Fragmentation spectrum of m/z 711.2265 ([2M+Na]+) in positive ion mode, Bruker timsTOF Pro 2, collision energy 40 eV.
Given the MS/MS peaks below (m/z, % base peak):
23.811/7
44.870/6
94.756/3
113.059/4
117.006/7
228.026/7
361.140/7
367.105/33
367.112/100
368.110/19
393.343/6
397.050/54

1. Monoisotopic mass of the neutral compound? 344.1195
2. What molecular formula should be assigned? C18H20N2O3S
3. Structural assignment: COc1ccc(C)cc1NC(=O)CSCC(=O)Nc1ccccc1
